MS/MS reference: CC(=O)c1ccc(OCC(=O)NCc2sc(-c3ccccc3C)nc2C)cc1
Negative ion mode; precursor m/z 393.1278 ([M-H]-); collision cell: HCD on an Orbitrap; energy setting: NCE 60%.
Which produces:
peak_mz: [70.995, 93.034, 134.060, 135.044]
int: [253, 73, 114, 999]
annotation: [null, "C6H5O-", "C8H8NO-", null]
